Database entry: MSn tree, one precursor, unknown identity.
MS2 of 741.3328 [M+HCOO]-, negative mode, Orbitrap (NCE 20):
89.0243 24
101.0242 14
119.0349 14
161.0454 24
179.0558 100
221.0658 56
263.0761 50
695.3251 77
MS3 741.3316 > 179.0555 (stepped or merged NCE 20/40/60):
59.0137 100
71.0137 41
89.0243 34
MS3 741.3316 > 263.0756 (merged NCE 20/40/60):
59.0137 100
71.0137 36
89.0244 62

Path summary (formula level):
C36H53O16- -(C30H42O10)-> C6H11O6-
C36H53O16- -(C26H38O8)-> C10H15O8-
Question: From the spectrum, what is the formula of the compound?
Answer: C35H52O14
Question: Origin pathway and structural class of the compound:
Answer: Terpenoids; Steroids
Question: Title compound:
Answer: Xysmalorin
Question: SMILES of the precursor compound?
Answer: CC12CCC(OC3OC(CO)C(O)C(O)C3OC3OC(CO)C(O)C(O)C3O)CC1=CCC1C2CCC2(C)C(C3=CC(=O)OC3)CCC12O
